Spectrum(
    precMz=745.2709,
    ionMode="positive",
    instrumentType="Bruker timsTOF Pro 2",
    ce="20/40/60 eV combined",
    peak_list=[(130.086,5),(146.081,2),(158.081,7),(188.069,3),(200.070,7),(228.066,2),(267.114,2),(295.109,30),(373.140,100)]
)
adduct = [2M+H]+
formula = C19H20N2O6
precursor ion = C38H41N4O12+
fragments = 373.140 C19H21N2O6+, 295.109 C17H15N2O3+, 200.070 C12H10NO2+, 158.081 C7H12NO3+, 130.086 C6H12NO2+
smiles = COC(=O)C1CC(O)CN1C(=O)COc1ccc(Oc2ccccn2)cc1
